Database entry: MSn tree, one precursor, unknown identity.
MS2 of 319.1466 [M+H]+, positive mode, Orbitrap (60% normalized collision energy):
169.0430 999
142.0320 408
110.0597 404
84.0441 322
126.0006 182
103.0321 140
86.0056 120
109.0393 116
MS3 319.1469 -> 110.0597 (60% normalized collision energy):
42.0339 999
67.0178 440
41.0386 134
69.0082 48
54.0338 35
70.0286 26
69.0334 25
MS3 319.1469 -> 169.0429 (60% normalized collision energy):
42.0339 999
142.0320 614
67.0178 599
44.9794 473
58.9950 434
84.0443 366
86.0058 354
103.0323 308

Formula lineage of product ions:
C17H23N2O2S+ -(C10H14O)-> C7H9N2OS+
Neutral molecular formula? C17H22N2O2S
Assigned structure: Cc1cc(=O)nc(SCCOc2ccc(C(C)(C)C)cc2)[nH]1
